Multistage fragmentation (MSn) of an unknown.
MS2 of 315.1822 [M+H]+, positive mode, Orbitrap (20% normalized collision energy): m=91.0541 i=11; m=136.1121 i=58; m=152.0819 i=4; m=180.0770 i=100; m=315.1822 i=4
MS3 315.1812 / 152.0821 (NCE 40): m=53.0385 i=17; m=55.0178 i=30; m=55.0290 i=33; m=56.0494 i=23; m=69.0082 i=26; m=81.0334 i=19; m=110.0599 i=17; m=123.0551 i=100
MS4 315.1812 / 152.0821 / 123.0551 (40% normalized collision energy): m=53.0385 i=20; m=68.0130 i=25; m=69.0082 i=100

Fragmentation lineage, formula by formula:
C17H23N4O2+, minus C10H13NO gives C7H10N3O+, minus CH3N gives C6H7N2O+
Formula	C17H22N4O2
Smiles	CCc1cc(=O)n(CC(=O)N(CC)Cc2ccccc2)c(N)n1
